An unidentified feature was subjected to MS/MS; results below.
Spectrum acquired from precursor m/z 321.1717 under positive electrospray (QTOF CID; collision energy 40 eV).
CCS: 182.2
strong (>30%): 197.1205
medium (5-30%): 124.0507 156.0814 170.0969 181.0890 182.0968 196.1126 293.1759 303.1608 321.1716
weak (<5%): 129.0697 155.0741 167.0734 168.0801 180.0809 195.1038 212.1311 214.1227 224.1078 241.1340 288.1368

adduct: [M+H]+
formula: C19H20N4O
smiles: Cc1cc(C)c2nc(C3CC3)cc(C(=O)Nc3ccn(C)n3)c2c1
